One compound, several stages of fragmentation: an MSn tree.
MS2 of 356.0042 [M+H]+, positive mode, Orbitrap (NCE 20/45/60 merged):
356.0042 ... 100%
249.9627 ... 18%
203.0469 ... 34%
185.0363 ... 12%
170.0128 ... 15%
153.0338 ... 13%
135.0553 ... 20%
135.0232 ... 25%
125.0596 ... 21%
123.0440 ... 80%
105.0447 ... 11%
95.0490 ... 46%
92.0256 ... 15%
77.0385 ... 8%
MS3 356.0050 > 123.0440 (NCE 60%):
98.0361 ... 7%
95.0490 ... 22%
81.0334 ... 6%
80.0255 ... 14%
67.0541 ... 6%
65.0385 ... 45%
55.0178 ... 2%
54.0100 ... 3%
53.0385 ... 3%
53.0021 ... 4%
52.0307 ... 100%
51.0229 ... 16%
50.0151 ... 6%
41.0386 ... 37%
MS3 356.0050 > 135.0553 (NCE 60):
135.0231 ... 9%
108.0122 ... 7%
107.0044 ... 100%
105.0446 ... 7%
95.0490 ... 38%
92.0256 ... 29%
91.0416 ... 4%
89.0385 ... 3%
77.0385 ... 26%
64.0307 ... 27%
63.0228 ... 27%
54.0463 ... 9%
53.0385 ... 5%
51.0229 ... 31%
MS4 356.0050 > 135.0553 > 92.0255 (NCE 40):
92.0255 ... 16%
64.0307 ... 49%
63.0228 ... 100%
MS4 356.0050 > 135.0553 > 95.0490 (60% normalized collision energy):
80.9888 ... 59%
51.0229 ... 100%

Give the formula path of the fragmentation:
C14H16BrNO3P+ -(C7H9BrNOP)-> C7H7O2+
- Anyone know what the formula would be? C14H15BrNO3P
- Name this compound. 4-methoxyphenyl N-(3-bromophenyl)-P-methylphosphonamidoate
- Proposed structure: COc1ccc(OP(C)(=O)Nc2cccc(Br)c2)cc1
